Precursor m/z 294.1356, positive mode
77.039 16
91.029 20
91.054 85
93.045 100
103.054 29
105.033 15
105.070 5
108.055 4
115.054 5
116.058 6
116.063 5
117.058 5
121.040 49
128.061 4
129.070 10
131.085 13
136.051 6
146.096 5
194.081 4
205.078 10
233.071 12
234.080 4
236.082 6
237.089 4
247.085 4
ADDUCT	[M+H]+
NEUTRAL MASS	293.1277
CANDIDATE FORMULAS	C16H15N5O (+2.3 ppm), C12H23NO5S (-4.7 ppm), C11H21FN3O3P (-7.3 ppm), C13H19N5OS (-9.2 ppm), C13H25ClNO2P (-9.6 ppm); 23 CHNOPSFCl formulas within 10 ppm
FORMULA	C16H15N5O
PRECURSOR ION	C16H16N5O+
DIAGNOSTIC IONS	77.039 = phenyl
SMILES	O=C(NCC1(c2ccccc2)CC1)c1cccn2nnnc12
INSTRUMENT	Bruker timsTOF Pro 2
COLLISION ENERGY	40 eV
CCS	167.3
